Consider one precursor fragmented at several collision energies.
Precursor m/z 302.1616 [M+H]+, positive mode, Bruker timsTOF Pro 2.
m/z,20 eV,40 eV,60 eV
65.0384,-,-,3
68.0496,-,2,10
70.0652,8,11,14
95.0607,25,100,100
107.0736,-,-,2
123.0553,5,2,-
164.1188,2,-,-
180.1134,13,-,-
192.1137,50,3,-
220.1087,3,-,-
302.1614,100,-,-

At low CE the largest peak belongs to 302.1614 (C15H20N5O2+); by high CE, 95.0607 (C5H7N2+) is largest.
Fragments: 192.1137 C10H14N3O+; 180.1134 C9H14N3O+; 95.0607 C5H7N2+; 70.0652 C4H8N+; 68.0496 C4H6N+
Formula: C15H19N5O2
Smiles: Cc1cnn(CC(=O)N2CCCC2c2noc(C3CC3)n2)c1
